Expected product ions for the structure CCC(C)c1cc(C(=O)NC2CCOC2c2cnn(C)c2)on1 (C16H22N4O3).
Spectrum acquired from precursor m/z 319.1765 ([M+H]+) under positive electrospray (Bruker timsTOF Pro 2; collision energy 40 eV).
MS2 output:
abundant (over 30%): 68.013 [C3H2NO+] / 95.061 [C5H7N2+] / 121.076 [C7H9N2+] / 123.055 [C6H7N2O+] / 124.076 [C7H10NO+] / 133.076 [C8H9N2+] / 135.055 [C7H7N2O+] / 150.103 [C8H12N3+] | less abundant (5 to 30%): 83.061 [C4H7N2+] / 123.092 [C7H11N2+] / 151.087 [C8H11N2O+] / 152.071 [C8H10NO2+]
